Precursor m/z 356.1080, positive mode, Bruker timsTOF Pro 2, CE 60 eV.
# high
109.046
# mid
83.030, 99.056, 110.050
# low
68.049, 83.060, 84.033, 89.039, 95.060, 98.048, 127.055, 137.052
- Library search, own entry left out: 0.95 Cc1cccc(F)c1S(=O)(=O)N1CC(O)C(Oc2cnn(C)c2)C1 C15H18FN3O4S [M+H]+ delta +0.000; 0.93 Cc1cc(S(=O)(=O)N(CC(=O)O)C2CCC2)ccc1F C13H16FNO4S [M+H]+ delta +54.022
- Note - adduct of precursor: [M+H]+
- Determine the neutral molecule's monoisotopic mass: 355.1002
- Give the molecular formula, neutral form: C15H18FN3O4S
- What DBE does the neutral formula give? 8
- Top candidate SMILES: Cc1cc(F)cc(S(=O)(=O)N2CC(O)C(Oc3cnn(C)c3)C2)c1
